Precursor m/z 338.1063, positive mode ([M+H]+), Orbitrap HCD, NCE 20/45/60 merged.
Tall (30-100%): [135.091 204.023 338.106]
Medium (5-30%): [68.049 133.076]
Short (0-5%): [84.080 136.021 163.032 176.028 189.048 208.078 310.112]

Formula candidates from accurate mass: C13H21Cl2F4N (+0.9 ppm), C16H17ClFN3O2 (-0.9 ppm), C9H16F5N5OS (-1.6 ppm), C17H15N5OS (-2.1 ppm), C18H21Cl2NO (-3.0 ppm); 34 CHNOPSFCl formulas within 5 ppm. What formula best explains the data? C17H15N5OS. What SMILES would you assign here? Cc1cc(C(=O)Nc2nc(-c3cccnc3)cs2)nc(C2CC2)n1.
